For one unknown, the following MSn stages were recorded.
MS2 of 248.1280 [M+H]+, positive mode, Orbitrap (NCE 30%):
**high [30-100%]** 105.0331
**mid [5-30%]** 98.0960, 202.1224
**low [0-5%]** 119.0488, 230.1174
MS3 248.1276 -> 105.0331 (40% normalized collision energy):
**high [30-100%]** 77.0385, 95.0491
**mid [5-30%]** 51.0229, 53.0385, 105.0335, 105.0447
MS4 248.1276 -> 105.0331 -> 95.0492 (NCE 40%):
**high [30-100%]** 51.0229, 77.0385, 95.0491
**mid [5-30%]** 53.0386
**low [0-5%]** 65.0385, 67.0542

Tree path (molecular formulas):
C14H18NO3+ -(C7H13NO2)-> C7H5O+
Formula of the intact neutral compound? C14H17NO3. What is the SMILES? CC1(C(=O)O)CCCN(C(=O)c2ccccc2)C1.
